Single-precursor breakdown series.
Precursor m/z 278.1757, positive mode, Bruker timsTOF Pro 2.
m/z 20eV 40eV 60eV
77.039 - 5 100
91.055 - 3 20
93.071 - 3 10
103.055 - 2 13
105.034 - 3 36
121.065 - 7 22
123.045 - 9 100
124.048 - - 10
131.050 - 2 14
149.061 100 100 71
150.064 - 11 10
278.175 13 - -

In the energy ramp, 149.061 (C9H9O2+) starts as the base peak and 77.039 (C6H5+) ends as it.
Question: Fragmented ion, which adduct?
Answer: [M+H]+
Question: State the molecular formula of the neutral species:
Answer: C16H23NO3
Question: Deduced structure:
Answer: CC(O)C1CCCCN1Cc1ccc2c(c1)OCCO2
Question: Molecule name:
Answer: 1-{1-[(2,3-dihydro-1,4-benzodioxin-6-yl)methyl]piperidin-2-yl}ethan-1-ol
